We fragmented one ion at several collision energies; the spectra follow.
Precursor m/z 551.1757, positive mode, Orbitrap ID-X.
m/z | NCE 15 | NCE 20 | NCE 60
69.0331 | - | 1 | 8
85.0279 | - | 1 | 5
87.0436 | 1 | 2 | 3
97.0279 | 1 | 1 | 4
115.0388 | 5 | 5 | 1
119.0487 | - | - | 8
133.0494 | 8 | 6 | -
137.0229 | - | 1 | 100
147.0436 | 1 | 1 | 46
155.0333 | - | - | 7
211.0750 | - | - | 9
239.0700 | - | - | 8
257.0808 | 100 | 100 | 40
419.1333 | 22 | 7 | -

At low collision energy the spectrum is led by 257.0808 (C15H13O4+); at high energy, 137.0229 (C7H5O3+) takes over.
Adduct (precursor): [M+H]+
Major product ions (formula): 419.1333 C21H23O9+, 257.0808 C15H13O4+, 147.0436 C9H7O2+, 137.0229 C7H5O3+
Candidate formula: C26H30O13
Natural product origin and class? Shikimates and Phenylpropanoids; Flavonoids; Chalcones
Structure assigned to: Licraside
Give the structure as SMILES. O=C(C=Cc1ccc(O)cc1)c1ccc(OC2OC(CO)C(O)C(O)C2OC2OCC(O)(CO)C2O)cc1O
